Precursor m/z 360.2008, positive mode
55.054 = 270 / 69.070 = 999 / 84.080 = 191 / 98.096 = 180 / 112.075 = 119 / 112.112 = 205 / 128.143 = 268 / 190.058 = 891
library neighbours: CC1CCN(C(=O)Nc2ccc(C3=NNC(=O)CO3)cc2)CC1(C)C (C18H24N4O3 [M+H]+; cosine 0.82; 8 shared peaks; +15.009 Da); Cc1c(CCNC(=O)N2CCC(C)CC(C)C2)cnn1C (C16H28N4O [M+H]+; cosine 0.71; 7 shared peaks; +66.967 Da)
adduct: [M+H]+
formula: C16H24F3N5O
fragments: 190.058 C7H7F3N3+; 128.143 C8H18N+; 112.112 C7H14N+; 69.070 C5H9+; 55.054 C4H7+
smiles: CC1(C)CCCN(C(=O)NCCNc2nccc(C(F)(F)F)n2)CC1
instrument: Orbitrap ID-X
collision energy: NCE 60
